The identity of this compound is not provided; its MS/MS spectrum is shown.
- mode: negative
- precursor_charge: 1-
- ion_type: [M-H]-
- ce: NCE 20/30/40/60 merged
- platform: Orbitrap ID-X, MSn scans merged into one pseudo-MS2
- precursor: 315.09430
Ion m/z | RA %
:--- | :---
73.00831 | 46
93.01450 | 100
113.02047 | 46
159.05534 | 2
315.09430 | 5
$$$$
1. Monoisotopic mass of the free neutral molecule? 316.1023
2. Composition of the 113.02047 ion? C6H3F2-
3. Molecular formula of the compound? C17H14F2N2O2
4. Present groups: amide; benzene ring; aryl fluoride
5. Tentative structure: c1cc2c(cc1NC(=O)c1c(F)cccc1F)N(C(C)=O)CC2
